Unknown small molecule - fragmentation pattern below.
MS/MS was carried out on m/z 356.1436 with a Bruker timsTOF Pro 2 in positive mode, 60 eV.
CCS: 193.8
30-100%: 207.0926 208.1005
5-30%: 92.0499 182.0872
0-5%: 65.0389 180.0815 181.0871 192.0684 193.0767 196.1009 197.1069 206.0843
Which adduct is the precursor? [M+H]+. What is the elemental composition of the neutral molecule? C19H21N3O2S. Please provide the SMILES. Cc1ccc2nc(-c3ccc(S(=O)(=O)N4CCCCC4)cc3)cn2c1. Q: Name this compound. 1-(4-{6-methylimidazo[1,2-a]pyridin-2-yl}benzenesulfonyl)piperidine.
